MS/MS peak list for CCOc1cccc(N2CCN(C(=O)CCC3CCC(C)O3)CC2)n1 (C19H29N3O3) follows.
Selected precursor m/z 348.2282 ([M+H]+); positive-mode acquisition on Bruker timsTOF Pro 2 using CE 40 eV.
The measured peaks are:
81.071 54
95.086 58
123.081 23
137.072 89
163.087 10
165.103 47
180.114 27
208.145 100
CCS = 189.5
